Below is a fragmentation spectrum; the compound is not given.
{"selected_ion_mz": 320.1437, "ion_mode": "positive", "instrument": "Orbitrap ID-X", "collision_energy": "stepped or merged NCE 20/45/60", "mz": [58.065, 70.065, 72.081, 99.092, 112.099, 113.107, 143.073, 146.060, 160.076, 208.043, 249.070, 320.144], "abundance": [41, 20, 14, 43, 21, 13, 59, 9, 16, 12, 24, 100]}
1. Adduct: [M+H]+
2. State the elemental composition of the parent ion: C16H22N3O2S+
3. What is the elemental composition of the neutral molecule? C16H21N3O2S
4. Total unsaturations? 8
5. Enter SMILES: c12c(C)cncc1cccc2S(=O)(=O)N1CCCNCC1C
